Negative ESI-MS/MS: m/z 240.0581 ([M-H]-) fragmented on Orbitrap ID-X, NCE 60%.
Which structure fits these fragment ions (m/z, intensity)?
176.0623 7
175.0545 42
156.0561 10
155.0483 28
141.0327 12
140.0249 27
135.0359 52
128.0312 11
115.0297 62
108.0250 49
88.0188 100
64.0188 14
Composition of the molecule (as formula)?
C10H9F2N3O2
Structure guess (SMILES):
Cc1nn(CC(=O)O)c2nc(C(F)F)ccc12
